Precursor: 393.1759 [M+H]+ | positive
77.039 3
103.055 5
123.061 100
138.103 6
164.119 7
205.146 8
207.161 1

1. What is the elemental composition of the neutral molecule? C19H25FN4O2S
2. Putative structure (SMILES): Cc1ccc(CS(=O)(=O)N2CCN(c3nccc(C(C)C)n3)CC2)cc1F
3. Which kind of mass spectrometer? Bruker timsTOF Pro 2
4. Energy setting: 40 eV
5. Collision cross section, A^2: 190.6
